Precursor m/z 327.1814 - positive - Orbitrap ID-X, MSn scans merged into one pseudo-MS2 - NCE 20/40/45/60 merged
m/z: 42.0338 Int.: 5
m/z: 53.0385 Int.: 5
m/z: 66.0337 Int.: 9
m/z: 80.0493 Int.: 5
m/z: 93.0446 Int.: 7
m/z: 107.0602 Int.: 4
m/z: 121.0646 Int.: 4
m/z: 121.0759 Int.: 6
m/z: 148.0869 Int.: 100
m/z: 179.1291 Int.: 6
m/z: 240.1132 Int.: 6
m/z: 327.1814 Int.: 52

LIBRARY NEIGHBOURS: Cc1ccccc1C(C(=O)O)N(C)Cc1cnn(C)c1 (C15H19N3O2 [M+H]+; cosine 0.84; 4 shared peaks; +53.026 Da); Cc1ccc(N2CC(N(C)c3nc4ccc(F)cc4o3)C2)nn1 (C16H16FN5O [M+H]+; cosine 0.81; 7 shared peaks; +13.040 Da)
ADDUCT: [M+H]+
FORMULA: C18H22N4O2
FRAGMENTS: 179.1291 C9H15N4+; 148.0869 C8H10N3+; 121.0759 C7H9N2+; 93.0446 C5H5N2+; 80.0493 C5H6N+; 66.0337 C4H4N+; 53.0385 C4H5+; 42.0338 C2H4N+
GROUPS: amide; methoxy; benzene ring
SMILES: COc1cccc(CC(=O)N(C)C2CN(c3ccc(C)nn3)C2)c1
